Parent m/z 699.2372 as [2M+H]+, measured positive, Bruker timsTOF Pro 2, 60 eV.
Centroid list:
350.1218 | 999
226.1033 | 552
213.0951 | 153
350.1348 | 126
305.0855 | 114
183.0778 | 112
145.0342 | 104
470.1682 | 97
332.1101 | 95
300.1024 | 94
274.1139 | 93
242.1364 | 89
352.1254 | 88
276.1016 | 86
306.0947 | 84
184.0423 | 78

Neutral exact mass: 349.1148. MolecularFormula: C18H20FNO3S. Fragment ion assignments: 350.1218 C18H21FNO3S+, 184.0423 C8H10NO2S+. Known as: 4-[4-(ethanesulfonyl)phenyl]-2-(3-fluorophenyl)morpholine. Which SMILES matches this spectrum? CCS(=O)(=O)c1ccc(N2CCOC(c3cccc(F)c3)C2)cc1.
